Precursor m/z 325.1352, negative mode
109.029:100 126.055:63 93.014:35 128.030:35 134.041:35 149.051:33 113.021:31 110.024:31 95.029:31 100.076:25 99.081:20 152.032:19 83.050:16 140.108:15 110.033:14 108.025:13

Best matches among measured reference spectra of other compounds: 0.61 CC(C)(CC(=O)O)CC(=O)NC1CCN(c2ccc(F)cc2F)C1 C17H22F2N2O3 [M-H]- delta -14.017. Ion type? [M-H]-. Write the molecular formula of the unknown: C16H20F2N2O3. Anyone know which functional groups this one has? carboxylic acid, amide, aniline nitrogen, benzene ring, pyrrolidine, aryl fluoride. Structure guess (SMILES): CC(C)(CC(=O)NC1CCN(c2ccc(F)cc2F)C1)C(=O)O. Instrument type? Bruker timsTOF Pro 2. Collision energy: 60 eV. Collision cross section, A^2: 174.2.
